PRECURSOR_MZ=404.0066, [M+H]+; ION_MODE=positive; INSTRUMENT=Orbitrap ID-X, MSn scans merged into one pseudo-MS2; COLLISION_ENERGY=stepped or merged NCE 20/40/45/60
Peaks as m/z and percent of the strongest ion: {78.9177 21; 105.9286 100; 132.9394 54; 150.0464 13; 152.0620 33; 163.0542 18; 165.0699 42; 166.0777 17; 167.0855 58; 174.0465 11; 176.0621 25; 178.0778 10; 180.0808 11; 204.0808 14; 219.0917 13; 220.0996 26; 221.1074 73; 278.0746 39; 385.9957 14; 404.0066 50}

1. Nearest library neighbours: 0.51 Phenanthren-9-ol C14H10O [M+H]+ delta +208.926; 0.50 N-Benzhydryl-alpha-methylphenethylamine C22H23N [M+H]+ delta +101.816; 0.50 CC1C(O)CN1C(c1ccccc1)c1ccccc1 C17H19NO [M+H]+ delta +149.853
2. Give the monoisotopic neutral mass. 402.9990
3. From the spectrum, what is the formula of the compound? C17H14BrN3O2S
4. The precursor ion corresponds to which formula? C17H15BrN3O2S+
5. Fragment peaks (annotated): 278.0746 C16H12N3S+; 167.0855 C13H11+; 165.0699 C13H9+
6. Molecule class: Organoheterocyclic compounds > Azoles > Triazoles
7. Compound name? Lesinurad
8. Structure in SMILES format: O=C(O)CSc1nnc(Br)n1-c1ccc(C2CC2)c2ccccc12
